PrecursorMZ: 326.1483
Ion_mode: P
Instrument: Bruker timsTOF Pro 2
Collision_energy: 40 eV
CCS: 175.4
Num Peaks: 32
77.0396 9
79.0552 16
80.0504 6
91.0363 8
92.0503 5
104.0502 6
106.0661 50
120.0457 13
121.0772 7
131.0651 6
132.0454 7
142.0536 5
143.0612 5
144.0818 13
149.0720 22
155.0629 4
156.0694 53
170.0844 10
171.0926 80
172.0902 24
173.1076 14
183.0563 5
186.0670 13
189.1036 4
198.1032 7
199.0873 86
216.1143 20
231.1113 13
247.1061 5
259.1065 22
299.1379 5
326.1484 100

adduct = [M+H]+
neutral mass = 325.1402
precursor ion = C16H19F3N3O+
fragments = 216.1143 C12H14N3O+; 199.0873 C12H11N2O+; 173.1076 C11H13N2+
formula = C16H18F3N3O
rdbe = 8
groups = amide; pyridine; imidazole; trifluoromethyl
smiles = c1(C)c(C(=O)NC(C)(C)C(F)(F)F)ccc2cnc(C3CC3)n12
